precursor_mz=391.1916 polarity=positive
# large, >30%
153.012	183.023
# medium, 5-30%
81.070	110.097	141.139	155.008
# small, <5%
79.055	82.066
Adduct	[M+H]+
Formula	C18H26N6O2S
Smiles	CN(C(=O)Nc1nc2c(s1)COCC2)C1CCN(CCn2cccn2)CC1
Instrument	Bruker timsTOF Pro 2
Collision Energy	60 eV
Ccs	194.1
